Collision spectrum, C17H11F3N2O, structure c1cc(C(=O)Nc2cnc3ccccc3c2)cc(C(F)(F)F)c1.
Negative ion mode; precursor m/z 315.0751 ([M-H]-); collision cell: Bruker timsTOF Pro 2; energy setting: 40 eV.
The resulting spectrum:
≤ 5 % at m/z 141.047.
5–30 % at m/z 169.041,315.076.
> 30 % at m/z 145.027.
CCS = 169.4
